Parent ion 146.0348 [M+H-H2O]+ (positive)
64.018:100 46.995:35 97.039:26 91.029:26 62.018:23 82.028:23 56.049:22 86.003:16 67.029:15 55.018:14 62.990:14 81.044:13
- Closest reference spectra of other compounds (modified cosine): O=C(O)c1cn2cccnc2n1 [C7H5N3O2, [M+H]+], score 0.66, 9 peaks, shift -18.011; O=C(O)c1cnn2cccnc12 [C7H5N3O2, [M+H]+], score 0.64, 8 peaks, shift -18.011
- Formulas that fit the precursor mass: C7H5N3O2 (-0.5 ppm)
- What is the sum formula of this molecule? C7H5N3O2
- Instrument: Orbitrap ID-X
- CE: 60% (normalized)
